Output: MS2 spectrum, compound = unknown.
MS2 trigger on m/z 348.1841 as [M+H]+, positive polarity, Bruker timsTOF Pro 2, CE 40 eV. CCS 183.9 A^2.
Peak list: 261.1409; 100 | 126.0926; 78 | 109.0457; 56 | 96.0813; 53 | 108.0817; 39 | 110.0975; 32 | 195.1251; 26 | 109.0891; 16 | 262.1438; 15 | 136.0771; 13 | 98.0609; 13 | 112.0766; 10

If [M+H]+ is correct, the neutral compound is 348.1841 - 1.0073 = 347.1768 Da.
There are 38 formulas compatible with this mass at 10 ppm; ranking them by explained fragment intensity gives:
C17H22FN5O2 +3.1 ppm, 91%
C14H26FN5O2S -6.6 ppm, 91%
C16H29NO5S +0.5 ppm, 81%
C12H25N7O3S +8.3 ppm, 81%
C12H22F5N5O +6.8 ppm, 76%
Rather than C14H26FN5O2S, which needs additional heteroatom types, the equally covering C17H22FN5O2 is selected (+3.1 ppm, RDBE 9).
Peak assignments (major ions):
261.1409 C15H18FN2O+, loss of C2H5N3O
126.0926 C7H12NO+, loss of C10H11FN4O
110.0975 C7H12N+, loss of C10H11FN4O2
109.0457 C7H6F+, loss of C10H17N5O2; fluorobenzyl
96.0813 C6H10N+, loss of C11H13FN4O2
Substructures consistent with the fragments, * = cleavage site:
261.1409 *CC1(*)CCCN(CC(=O)NCc2ccccc2F)C1
126.0926 *CN1CCCC(O)(C*)C1
109.0457 *Cc1ccccc1F
Assigned: N-[(2-fluorophenyl)methyl]-2-{3-hydroxy-3-[(1H-1,2,3-triazol-1-yl)methyl]piperidin-1-yl}acetamide / C17H22FN5O2 / N(Cc1ccccc1F)C(=O)CN1CCCC(O)(Cn2ccnn2)C1
